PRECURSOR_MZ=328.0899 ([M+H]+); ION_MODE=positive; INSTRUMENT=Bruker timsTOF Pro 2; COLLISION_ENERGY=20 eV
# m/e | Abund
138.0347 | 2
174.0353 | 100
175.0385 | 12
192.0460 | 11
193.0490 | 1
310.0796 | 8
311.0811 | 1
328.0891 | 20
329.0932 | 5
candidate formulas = C17H11F2N3O2 (+2.1 ppm), C11H22ClN3O2S2 (-4.8 ppm), C11H13F4N3O4 (-4.9 ppm), C10H14N7O4P (-5.7 ppm); 70 CHNOPSFCl formulas within 10 ppm
formula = C17H11F2N3O2
fragments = 310.0796 C17H10F2N3O+, 174.0353 C10H5FNO+
neutral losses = H2O (water) to 310.0796
groups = amide; benzene ring; pyridine; aryl fluoride
smiles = NC(=O)c1cc(NC(=O)c2cc(F)cc3cccnc23)ccc1F
